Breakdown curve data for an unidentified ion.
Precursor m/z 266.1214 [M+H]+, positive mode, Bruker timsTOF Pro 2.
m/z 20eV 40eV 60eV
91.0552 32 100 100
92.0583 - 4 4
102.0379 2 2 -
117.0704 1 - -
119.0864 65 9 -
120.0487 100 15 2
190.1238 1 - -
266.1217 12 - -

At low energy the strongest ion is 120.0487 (C4H10NOS+), but at high energy 91.0552 (C7H7+) outgrows it.
Identify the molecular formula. C14H19NO2S
Q: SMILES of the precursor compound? CCC(C(=O)N1CCS(=O)CC1)c1ccccc1
What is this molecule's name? 4-(2-phenylbutanoyl)-1lambda4-thiomorpholin-1-one
